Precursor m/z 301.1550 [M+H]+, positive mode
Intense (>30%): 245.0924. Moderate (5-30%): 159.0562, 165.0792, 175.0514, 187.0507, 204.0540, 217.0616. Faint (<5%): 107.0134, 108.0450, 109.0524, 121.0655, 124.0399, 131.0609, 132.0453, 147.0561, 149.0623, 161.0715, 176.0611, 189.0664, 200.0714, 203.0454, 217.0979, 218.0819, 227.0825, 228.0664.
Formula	C17H20N2O3
Neutral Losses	C4H8 (butene) to 245.0924
Smiles	CC(C)Cn1nc(-c2ccc3c(c2)OCCCO3)ccc1=O
Name	6-(3,4-dihydro-2H-1,5-benzodioxepin-7-yl)-2-(2-methylpropyl)-2,3-dihydropyridazin-3-one
Instrument	Bruker timsTOF Pro 2
Collision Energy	40 eV
Ccs	175.8
